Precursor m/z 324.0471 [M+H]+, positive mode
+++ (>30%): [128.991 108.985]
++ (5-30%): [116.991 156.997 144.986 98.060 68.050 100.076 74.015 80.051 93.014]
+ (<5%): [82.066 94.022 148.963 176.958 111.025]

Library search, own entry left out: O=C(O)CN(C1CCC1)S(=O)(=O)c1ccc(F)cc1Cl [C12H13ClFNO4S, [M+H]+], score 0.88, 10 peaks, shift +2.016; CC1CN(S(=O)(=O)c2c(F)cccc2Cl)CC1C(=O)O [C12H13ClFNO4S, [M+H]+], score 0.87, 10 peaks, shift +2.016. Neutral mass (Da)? 323.0394. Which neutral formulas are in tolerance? C11H7F2N7OS (-0.8 ppm), C12H15ClFNO4S (+1.2 ppm), C8H20Cl2N3O2PS (+2.3 ppm); 88 CHNOPSFCl formulas within 10 ppm. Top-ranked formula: C12H15ClFNO4S. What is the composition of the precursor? C12H16ClFNO4S+. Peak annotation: 128.991 C6H3ClF+, 100.076 C5H10NO+, 98.060 C5H8NO+, 74.015 C6H2+, 68.050 C4H6N+. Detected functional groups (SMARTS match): alcohol; methoxy; sulfonamide; benzene ring; pyrrolidine; aryl fluoride; aryl chloride. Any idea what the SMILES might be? COC1CC(CO)N(S(=O)(=O)c2ccc(F)cc2Cl)C1. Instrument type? Bruker timsTOF Pro 2. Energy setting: 60 eV. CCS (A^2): 159.3.
